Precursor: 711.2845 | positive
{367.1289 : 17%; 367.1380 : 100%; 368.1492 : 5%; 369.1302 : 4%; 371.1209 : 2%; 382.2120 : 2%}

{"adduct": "[2M+Na]+", "formula": "C18H21FN4S", "instrument": "Bruker timsTOF Pro 2", "collision_energy": "40 eV", "ccs": "261.0"}
